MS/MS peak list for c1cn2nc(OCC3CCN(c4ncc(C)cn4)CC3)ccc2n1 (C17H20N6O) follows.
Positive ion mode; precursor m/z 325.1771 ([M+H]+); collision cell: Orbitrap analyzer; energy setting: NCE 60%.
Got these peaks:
peak|M/Z|RelativeIntensity
1|55.0540|105
2|122.0709|268
3|136.0866|170
4|149.0713|106
5|150.0783|100
6|190.1335|1000
